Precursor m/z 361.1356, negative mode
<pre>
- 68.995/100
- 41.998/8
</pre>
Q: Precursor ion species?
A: [M-H]-
Q: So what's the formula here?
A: C14H20F6N2O2
Q: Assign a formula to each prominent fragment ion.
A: 41.998 CNO-
Q: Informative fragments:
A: 41.998 = cyanate
Q: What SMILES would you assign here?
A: CC1(C)CC(NC(=O)C(F)(F)F)CC(C)(CNC(=O)C(F)(F)F)C1
Q: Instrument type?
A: Orbitrap ID-X
Q: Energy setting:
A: NCE 60%
